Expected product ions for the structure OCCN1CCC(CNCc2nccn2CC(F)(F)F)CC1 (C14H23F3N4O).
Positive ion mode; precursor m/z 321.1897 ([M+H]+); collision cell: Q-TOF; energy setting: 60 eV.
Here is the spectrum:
{"x": [79.055, 81.045, 82.053, 82.065, 88.076, 94.065, 95.073, 96.081, 98.097, 108.081, 110.097, 131.042, 140.108, 142.123, 151.048, 163.048], "rel_int": [7, 5, 7, 13, 6, 13, 6, 14, 34, 6, 17, 17, 32, 100, 65, 30]}
Ion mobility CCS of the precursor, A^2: 165.3
